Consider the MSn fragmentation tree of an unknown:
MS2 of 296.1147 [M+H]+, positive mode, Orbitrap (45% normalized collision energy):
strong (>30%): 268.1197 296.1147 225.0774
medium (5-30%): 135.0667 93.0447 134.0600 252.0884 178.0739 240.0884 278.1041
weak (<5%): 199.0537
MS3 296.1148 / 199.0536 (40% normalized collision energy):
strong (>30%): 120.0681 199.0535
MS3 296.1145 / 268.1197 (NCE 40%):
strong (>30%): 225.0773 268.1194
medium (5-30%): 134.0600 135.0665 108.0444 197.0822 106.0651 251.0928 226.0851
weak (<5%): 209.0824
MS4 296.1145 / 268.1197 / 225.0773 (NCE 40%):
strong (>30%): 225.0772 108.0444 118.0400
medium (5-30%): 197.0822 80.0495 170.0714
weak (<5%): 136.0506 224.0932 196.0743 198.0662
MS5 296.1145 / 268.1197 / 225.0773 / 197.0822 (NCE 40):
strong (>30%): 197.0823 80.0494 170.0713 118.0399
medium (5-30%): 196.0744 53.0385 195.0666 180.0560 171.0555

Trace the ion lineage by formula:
C15H14N5O2+, minus CO gives C14H14N5O+, minus C2H5N gives C12H9N4O+, minus CO gives C11H9N4+
Q: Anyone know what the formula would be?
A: C15H13N5O2
Q: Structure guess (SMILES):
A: CC1Oc2ccc(Nc3ncnc4[nH]ccc34)cc2NC1=O
